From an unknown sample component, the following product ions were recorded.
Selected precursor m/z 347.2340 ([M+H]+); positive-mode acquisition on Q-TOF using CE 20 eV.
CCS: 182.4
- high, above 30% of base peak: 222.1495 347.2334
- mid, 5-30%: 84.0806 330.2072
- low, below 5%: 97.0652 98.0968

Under [M+H]+, neutral M equals 347.2340 - 1.0073 = 346.2267 Da.
Accurate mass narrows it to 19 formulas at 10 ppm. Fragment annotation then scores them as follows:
C13H30N8OS +1.1 ppm, 100%
C20H30N2O3 +3.1 ppm, 100%
C15H31ClN6O +5.6 ppm, 100%
Fragment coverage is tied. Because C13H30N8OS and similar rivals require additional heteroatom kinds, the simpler C20H30N2O3 is chosen (+3.1 ppm; RDBE 7).
Candidate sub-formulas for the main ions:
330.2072 C20H28NO3+, loss of ammonia (H3N)
222.1495 C13H20NO2+, loss of C7H11NO
98.0968 C6H12N+, loss of C14H19NO3
84.0806 C5H10N+, loss of C15H21NO3; tetrahydropyridinium (piperidine type)
Give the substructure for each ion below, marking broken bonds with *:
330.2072 *CC1(C(=O)N2CCC(Oc3ccccc3OCC)CC2)CCCC1
222.1495 *N1CCC(Oc2ccccc2OCC)CC1
98.0968 *C1(CN)CCCC1
84.0806 *C1CCN(*)CC1
Solution: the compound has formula C20H30N2O3 and SMILES c1ccc(OCC)c(OC2CCN(C(=O)C3(CN)CCCC3)CC2)c1.
